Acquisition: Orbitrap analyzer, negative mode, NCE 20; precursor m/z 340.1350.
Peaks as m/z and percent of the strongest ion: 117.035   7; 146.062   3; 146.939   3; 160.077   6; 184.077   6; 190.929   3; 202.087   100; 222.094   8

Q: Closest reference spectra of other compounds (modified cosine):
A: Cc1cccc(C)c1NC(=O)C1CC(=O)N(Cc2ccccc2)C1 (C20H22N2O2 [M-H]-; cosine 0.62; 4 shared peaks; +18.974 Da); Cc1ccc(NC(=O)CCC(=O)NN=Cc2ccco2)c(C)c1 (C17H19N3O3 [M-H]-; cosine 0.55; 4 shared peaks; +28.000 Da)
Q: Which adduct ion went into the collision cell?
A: [M-H]-
Q: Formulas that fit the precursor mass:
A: C16H19N7S (0.0 ppm), C18H22F3NS (-0.7 ppm), C20H20FNO3 (-1.3 ppm); 27 CHNOPSFCl formulas within 5 ppm
Q: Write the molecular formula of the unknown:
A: C20H20FNO3
Q: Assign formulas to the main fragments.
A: 222.094 C12H13FNO2-; 202.087 C12H12NO2-; 117.035 C8H5O-
Q: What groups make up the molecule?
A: amide; alcohol; benzene ring; furan; aryl fluoride
Q: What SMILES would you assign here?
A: CC(O)(CNC(=O)CCc1ccccc1F)c1cc2ccccc2o1
